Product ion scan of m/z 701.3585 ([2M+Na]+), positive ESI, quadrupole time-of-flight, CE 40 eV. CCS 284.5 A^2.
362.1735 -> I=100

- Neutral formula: C21H25NO3
- Annotated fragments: 362.1735 C21H25NNaO3+
